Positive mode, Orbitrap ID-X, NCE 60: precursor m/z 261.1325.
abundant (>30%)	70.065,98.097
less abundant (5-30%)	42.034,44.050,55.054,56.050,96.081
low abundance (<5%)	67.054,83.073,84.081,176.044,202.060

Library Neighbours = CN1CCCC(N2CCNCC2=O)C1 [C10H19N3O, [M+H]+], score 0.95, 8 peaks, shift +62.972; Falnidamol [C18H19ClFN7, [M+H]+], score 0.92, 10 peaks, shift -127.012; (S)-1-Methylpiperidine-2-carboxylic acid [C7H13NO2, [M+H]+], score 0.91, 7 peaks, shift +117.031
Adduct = [M+H]+
Formula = C11H15F3N4
Diagnostic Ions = 70.065 = pyrrolinium (proline/pyrrolidine immonium)
Smiles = CN1CCCC1CNc1nccc(C(F)(F)F)n1
